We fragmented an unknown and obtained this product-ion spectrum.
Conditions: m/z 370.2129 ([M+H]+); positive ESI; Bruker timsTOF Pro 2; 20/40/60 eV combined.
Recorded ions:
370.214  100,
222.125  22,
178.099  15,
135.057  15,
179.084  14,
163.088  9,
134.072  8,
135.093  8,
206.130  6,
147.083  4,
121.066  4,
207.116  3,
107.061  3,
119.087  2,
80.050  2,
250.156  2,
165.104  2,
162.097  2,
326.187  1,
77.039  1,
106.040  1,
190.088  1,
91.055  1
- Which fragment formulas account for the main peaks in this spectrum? 222.125 C11H16N3O2+, 206.130 C11H16N3O+, 178.099 C9H12N3O+, 163.088 C9H11N2O+, 147.083 C10H11O+, 135.093 C8H11N2+, 135.057 C7H7N2O+, 134.072 C7H8N3+
- Give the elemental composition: C21H27N3O3
- Index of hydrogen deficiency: 10
- Assigned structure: CCn1nc2c(c1C(=O)N1CCOc3ccc(C)cc3C1)CC(C)OC2C
